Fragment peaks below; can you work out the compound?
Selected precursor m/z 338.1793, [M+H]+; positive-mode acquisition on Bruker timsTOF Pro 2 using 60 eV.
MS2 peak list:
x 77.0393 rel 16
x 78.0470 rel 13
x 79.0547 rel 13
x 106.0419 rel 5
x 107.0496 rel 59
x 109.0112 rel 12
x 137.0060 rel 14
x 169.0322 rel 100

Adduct [M+H]+ -> M = 338.1793 - 1.0073 = 337.1720 Da
Accurate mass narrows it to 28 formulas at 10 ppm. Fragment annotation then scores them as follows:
C16H21F2N5O +1.8 ppm, 95%
C18H27NO3S +2.5 ppm, 100%
C12H28N5O2PS +5.6 ppm, 94%
C11H24FN7O2S +7.1 ppm, 94%
The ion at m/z 109.0112 discriminates the candidates: C18H27NO3S gives C6H5S+, while C16H21F2N5O offers no subformula.
With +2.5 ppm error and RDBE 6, C18H27NO3S fits the fragments better than the alternatives.
Explaining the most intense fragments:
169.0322 C8H9O2S+, loss of C10H19NO
137.0060 C7H5OS+, loss of C11H23NO2
107.0496 C7H7O+, loss of C11H21NO2S
79.0547 C6H7+, loss of C12H21NO3S
77.0393 C6H5+, loss of C12H23NO3S; phenyl
Annotated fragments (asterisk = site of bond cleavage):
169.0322 *Cc1ccccc1S(C)(=O)=O
79.0547 *c1ccccc1*
77.0393 *c1ccccc1*
Annotated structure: 2-(2-methanesulfonylphenyl)-1-[2-(3-methylbutyl)pyrrolidin-1-yl]ethan-1-one (C18H27NO3S), C(CC1CCCN1C(=O)Cc1ccccc1S(C)(=O)=O)C(C)C
